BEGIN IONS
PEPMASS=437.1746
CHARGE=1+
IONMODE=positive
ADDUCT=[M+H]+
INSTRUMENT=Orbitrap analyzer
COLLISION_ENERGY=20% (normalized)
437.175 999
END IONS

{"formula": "C22H24N6O2S"}
